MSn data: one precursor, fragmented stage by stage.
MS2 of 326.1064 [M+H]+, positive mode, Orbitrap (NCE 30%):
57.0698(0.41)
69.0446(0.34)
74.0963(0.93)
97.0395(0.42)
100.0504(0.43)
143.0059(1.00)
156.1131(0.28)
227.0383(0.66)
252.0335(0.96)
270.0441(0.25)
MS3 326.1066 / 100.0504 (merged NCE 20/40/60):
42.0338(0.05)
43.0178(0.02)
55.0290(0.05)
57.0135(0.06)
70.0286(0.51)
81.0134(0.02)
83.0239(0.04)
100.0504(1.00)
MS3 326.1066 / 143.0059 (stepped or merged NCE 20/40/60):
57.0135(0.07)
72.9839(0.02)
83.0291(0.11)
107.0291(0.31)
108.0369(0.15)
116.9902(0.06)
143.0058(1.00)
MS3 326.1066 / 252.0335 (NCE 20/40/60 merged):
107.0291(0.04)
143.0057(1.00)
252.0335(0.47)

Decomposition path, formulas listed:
C15H18ClFN3O2+, minus C12H12ClFO gives C3H6N3O+
C15H18ClFN3O2+, minus C8H13N3O2 gives C7H5ClF+
C15H18ClFN3O2+, minus C4H10O gives C11H8ClFN3O+
Neutral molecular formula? C15H17ClFN3O2
Identify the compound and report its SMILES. Clc1cc(F)ccc1Cc1nc(CC(=O)NCCCC)no1
